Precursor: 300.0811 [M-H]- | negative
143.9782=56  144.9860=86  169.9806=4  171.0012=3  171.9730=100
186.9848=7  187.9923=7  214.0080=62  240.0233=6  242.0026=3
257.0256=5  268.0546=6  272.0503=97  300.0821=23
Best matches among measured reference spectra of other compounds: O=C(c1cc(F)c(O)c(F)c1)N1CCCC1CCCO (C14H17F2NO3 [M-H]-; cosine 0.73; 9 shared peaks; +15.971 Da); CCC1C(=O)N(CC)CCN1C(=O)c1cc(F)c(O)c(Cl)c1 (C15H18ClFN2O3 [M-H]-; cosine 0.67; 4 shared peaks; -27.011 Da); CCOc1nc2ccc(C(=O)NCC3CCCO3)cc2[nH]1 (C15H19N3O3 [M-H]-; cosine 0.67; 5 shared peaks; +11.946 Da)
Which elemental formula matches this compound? C14H17ClFNO3
Peak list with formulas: 272.0503 C12H12ClFNO3-; 240.0233 C11H8ClFNO2-; 214.0080 C9H6ClFNO2-; 187.9923 C7H4ClFNO2-; 186.9848 C7H3ClFNO2-; 171.9730 C7H2ClFO2-; 144.9860 C6H3ClFO-; 143.9782 C6H2ClFO-
Which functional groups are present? amide, phenol, methoxy, benzene ring, aryl fluoride, aryl chloride
Canonical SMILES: COC1(C(C)NC(=O)c2cc(F)c(O)c(Cl)c2)CCC1
Instrument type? Bruker timsTOF Pro 2
Which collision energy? 40 eV
CCS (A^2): 173.5
